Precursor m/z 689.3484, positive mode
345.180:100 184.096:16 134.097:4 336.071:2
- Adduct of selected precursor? [2M+H]+
- Composition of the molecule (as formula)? C17H23F3N2O2
- Precursor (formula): C34H47F6N4O4+
- Structure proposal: CC(C)C(C(=O)N1CCC(CO)(C(F)(F)F)CC1)c1cccnc1
- Which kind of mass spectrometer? Bruker timsTOF Pro 2
- CE: 60 eV
- CCS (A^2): 241.1
